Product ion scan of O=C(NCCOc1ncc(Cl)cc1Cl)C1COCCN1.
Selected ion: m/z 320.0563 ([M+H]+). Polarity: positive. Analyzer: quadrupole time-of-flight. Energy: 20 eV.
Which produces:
strong (>30%): 86.061 [C4H8NO+] 157.098 [C7H13N2O2+]
medium (5-30%): 72.045 [C3H6NO+]
weak (<5%): 320.056 [C12H16Cl2N3O3+]
